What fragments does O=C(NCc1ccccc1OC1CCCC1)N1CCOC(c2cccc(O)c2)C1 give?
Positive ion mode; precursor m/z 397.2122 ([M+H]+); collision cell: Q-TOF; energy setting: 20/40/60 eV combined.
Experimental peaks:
- Big peaks (30-100%): 107.0498 / 175.1125 / 180.1027
- Mid-size peaks (5-30%): 77.0393 / 79.0548 / 206.0821 / 223.1085 / 329.1502 / 397.2131
- Small peaks (0-5%): 91.0547 / 135.0684 / 235.1085
